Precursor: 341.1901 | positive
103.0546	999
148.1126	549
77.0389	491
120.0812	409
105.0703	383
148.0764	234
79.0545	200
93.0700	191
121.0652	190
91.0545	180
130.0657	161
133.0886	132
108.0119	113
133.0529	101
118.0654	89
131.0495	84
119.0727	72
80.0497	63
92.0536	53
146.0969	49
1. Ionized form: [M+H]+
2. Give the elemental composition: C17H28N2O3S
3. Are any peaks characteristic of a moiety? 91.0545 = benzyl/tropylium; 77.0389 = phenyl
4. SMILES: CC(C(=O)N(C(C)C)C(C)C)c1ccc(S(=O)(=O)N(C)C)cc1
5. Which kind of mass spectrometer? Bruker timsTOF Pro 2
6. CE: 60 eV
7. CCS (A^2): 186.9
